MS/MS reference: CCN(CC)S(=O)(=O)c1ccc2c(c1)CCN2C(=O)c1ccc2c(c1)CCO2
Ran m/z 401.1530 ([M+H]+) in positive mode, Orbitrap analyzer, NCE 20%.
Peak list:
strong (>30%): 147.0435 401.1528
medium (5-30%): 323.1469 328.0636
weak (<5%): 72.0803 264.1014 265.1094
